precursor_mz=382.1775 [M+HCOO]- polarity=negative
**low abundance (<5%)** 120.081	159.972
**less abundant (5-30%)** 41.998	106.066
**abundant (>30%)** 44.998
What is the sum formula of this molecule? C20H23N3O2
Exercise: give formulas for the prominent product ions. 106.066 C7H8N-, 41.998 CNO-
Give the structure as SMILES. c1(N2CCC(NC(=O)Nc3ccccc3C)C2=O)ccc(C)c(C)c1
Compound: 3-[1-(3,4-DIMETHYLPHENYL)-2-OXOPYRROLIDIN-3-YL]-1-(2-METHYLPHENYL)UREA
Instrument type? Orbitrap ID-X
Collision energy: NCE 60%
